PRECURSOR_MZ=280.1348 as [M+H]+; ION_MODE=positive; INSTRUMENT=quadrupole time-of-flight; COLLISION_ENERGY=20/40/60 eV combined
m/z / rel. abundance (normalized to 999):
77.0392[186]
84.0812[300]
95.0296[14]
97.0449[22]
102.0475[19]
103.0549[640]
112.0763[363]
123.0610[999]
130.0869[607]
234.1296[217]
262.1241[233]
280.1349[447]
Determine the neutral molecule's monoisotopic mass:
279.1271
Proposed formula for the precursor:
C15H19FNO3+
Annotated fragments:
130.0869 C6H12NO2+, 123.0610 C8H8F+, 112.0763 C6H10NO+
Determine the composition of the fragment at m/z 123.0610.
C8H8F+
Neutral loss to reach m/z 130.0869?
C9H7FO
Peaks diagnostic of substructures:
84.0812 = tetrahydropyridinium (piperidine type)
Which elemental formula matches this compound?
C15H18FNO3
Ring/double-bond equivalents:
7
Which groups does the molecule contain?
carboxylic acid, amide, benzene ring, piperidine, aryl fluoride
Structure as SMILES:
CC(C(=O)N1CCCC(C(=O)O)C1)c1cccc(F)c1
